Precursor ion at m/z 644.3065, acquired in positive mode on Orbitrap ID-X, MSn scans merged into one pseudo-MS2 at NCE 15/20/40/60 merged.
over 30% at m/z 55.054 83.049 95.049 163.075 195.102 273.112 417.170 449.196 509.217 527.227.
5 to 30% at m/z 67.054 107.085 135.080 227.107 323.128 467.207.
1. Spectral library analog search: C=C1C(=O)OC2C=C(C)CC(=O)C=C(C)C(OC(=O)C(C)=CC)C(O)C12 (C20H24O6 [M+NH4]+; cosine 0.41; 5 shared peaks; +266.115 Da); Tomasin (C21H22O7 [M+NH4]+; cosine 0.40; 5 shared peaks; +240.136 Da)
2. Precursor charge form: [M+NH4]+
3. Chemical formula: C34H42O11
4. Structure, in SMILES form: CC=C(C)C(=O)OC1C2(O)CC3=C4CC(=O)OC(c5ccoc5)C4(C)CCC3C(C)(C2=O)C(C(OC(C)=O)C(=O)OC)C1(C)C
